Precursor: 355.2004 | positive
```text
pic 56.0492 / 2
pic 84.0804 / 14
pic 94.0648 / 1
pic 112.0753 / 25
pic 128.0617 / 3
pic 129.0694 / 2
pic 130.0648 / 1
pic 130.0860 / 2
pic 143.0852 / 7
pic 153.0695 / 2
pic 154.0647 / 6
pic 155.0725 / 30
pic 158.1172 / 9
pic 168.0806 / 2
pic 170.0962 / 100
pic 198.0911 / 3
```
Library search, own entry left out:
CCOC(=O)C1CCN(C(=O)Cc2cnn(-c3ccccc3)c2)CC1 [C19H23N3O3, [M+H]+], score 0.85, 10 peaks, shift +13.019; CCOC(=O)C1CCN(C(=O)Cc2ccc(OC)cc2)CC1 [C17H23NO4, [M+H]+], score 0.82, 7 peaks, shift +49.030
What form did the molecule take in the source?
[M+H]+
Formulas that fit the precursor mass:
C17H30F3O2P (-1.2 ppm), C18H30ClF3O (-1.7 ppm), C11H24F2N8O3 (-2.3 ppm), C21H26N2O3 (-3.4 ppm), C19H25F3N2O (+3.5 ppm); 22 CHNOPSFCl formulas within 5 ppm
State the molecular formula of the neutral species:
C21H26N2O3
Major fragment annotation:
170.0962 C12H12N+, 158.1172 C8H16NO2+, 155.0725 C11H9N+, 112.0753 C6H10NO+, 84.0804 C5H10N+
Substructure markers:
84.0804 = tetrahydropyridinium (piperidine type)
Contained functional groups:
ester, amide, benzene ring, piperidine
Assigned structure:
CCOC(=O)C1CCN(C(=O)Cc2cccn2-c2ccc(C)cc2)CC1
Which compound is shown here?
ETHYL 1-{2-[1-(4-METHYLPHENYL)-1H-PYRROL-2-YL]ACETYL}PIPERIDINE-4-CARBOXYLATE
Instrument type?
Orbitrap ID-X
Energy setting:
NCE 60
